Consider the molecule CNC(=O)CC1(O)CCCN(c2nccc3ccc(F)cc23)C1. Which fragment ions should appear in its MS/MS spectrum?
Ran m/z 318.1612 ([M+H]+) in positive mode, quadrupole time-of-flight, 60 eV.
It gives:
79.054:8 "C6H7+"
94.065:7 "C6H8N+"
110.060:8 "C6H8NO+"
126.034:9
146.041:100 "C9H5FN+"
155.061:8
162.060:16 "C9H7FN2+"
163.067:10 "C9H8FN2+"
175.067:38 "C10H8FN2+"
199.068:11 "C12H8FN2+"
200.076:7 "C12H9FN2+"
201.083:11 "C12H10FN2+"
213.083:13 "C13H10FN2+"
225.083:9 "C14H10FN2+"
241.114:11 "C15H14FN2+"
CCS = 170.2
